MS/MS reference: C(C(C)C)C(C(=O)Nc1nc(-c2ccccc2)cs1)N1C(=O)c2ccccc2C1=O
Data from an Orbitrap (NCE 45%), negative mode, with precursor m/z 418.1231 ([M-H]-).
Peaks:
{"ms2": [[71.991, 2], [146.024, 100], [159.032, 5], [175.033, 15]]}
